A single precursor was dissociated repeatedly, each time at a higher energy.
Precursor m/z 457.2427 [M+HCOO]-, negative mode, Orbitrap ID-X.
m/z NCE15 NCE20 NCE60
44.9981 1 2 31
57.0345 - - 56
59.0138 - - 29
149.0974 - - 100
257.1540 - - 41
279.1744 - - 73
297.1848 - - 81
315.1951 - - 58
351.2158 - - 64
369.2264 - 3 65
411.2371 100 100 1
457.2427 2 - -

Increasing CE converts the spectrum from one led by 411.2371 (C22H35O7-) to one led by 149.0974 (C10H13O-).
fragments: 411.2371 C22H35O7-; 369.2264 C20H33O6-; 351.2158 C20H31O5-; 315.1951 C20H27O3-; 297.1848 C20H25O2-; 257.1540 C17H21O2-; 149.0974 C10H13O-; 59.0138 C2H3O2-
formula: C22H36O7
smiles: CC(=O)OC1C2CCC3C(C)(O)C4CC(O)C(C)(C)C4(O)C(O)CC13CC2(C)O
name: Grayanotoxin i
main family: Ericaceae
